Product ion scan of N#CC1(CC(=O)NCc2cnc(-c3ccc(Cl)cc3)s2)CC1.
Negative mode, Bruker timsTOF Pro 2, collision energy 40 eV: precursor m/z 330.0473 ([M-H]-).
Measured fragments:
(111.987,100) (193.983,91) (159.057,76) (86.008,45) (94.030,17) (106.030,15) (193.043,13) (223.008,9) (160.065,7)
CCS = 181.4
